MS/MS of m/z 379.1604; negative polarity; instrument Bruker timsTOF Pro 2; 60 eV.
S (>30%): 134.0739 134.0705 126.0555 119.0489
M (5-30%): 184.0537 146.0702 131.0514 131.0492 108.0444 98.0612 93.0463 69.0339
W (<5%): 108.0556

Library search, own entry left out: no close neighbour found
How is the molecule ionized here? [M+HCOO]-
Neutral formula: C14H21F3N4O2
Product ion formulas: 134.0705 C7H8N3-, 126.0555 C6H8NO2-, 93.0463 C5H5N2-
Sum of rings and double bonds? 5
Candidate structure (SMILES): Cc1nn(C)c(C)c1C(NC(=O)NCC1(CO)CC1)C(F)(F)F
